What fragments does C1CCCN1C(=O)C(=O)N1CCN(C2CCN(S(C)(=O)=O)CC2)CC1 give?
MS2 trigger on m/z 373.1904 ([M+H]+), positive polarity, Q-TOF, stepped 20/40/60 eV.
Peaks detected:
**>30%** 84.081 [C5H10N+]; 373.191 [C16H29N4O4S+]
**5-30%** 98.061 [C5H8NO+]; 108.012 [C2H6NO2S+]; 162.059 [C6H12NO2S+]; 169.098 [C8H13N2O2+]; 212.139 [C10H18N3O2+]
**<5%** 83.073 [C5H9N+]; 113.072 [C5H9N2O+]; 195.114 [C10H15N2O2+]; 224.139 [C11H18N3O2+]; 330.148 [C14H24N3O4S+]
Collision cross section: 188.3
